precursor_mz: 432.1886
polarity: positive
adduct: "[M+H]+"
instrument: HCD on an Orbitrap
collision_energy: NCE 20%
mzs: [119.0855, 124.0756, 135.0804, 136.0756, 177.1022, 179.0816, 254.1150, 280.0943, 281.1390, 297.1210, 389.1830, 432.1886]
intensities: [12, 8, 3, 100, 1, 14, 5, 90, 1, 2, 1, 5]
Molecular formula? C23H24F3N3O2
Key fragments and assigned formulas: 280.0943 C15H13F3NO+; 179.0816 C9H11N2O2+; 136.0756 C8H10NO+
How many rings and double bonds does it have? 12
Compound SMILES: Cc1cc(C)c(CNC(=O)c2c(C)cn(Cc3ccc(C(F)(F)F)cc3)c2C)c(=O)[nH]1
So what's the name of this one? DM-01
